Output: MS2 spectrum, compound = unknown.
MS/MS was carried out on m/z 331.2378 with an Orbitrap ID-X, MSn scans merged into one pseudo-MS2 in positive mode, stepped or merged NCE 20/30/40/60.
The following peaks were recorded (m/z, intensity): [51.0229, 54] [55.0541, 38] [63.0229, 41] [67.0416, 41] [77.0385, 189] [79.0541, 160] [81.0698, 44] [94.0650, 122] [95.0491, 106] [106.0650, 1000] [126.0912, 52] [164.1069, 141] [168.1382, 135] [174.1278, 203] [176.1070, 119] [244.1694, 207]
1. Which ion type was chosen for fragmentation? [M+H]+
2. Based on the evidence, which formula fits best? C20H30N2O2
3. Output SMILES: CC(C)NC(=O)C1(c2ccc(NC(=O)C(C)C)cc2)CCCCC1
